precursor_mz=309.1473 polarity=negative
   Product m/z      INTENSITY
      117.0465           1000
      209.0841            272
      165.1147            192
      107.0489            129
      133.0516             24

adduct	[M-H]-
candidate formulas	C8H20ClFN10 (+0.3 ppm), C13H27FN2OS2 (-1.0 ppm), C16H18N6O (+1.2 ppm), C15H31ClS2 (-3.2 ppm), C10H20F2N6O3 (-6.2 ppm); 31 CHNOPSFCl formulas within 10 ppm
formula	C16H18N6O
groups	amide, tertiary amine, benzene ring, piperazine, imidazole, pyrazole
smiles	CN1CCN(C(=O)c2n[nH]c3ccccc23)CC1c1ncc[nH]1
instrument	Bruker timsTOF Pro 2
collision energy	40 eV
ccs	172.0
